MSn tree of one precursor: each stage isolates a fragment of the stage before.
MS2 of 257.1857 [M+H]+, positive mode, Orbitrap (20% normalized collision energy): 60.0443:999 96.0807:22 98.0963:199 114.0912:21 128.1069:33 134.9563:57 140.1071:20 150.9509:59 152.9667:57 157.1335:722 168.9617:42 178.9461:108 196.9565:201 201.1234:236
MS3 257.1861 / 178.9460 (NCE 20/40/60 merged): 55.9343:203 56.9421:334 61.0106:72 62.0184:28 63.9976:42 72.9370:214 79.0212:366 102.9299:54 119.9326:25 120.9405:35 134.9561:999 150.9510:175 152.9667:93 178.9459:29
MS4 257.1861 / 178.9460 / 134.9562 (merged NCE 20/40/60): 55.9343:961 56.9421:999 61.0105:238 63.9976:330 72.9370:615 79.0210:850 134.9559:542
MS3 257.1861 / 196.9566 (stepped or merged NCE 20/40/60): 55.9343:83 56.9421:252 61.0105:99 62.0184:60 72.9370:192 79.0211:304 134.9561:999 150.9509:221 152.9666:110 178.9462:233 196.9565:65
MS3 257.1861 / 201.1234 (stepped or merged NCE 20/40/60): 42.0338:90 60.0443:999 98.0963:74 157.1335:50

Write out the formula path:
C13H25N2O3+, minus C4H8 gives C9H17N2O3+
1. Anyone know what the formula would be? C13H24N2O3
2. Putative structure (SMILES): CC(C)(C)OC(=O)N1CCC2(CC1)CC(N)CO2
